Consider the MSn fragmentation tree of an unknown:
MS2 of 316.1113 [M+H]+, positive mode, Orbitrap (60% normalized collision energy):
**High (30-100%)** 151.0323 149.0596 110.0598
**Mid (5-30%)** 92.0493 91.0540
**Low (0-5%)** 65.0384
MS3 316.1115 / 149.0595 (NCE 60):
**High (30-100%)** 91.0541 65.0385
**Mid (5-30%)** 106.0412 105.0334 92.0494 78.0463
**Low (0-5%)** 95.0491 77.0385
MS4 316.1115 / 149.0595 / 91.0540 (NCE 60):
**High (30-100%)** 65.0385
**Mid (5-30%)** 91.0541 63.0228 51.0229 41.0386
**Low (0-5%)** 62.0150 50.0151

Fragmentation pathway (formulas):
C16H18N3O2S+, minus C7H9N3S gives C9H9O2+, minus C2H2O2 gives C7H7+
- Provide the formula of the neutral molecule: C16H17N3O2S
- Give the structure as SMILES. COc1c(C)cccc1C(=O)NC(=S)Nc1cccc(C)n1
